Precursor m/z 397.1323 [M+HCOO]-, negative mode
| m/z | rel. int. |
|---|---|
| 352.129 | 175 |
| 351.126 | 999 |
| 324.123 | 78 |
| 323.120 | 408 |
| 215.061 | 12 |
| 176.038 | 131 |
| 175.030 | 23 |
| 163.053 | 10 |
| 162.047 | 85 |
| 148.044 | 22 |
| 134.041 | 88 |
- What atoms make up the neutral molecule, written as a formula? C19H17FN4O2
- Give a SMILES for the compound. Cc1cccc2c1OCCC2NC(=O)c1cn(-c2ccc(F)cc2)nn1
- Name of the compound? 1-(4-fluorophenyl)-N-[(4R)-8-methyl-3,4-dihydro-2H-1-benzopyran-4-yl]-1H-1,2,3-triazole-4-carboxamide
- MS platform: Bruker timsTOF Pro 2
- Which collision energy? 20 eV
- CCS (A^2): 195.5
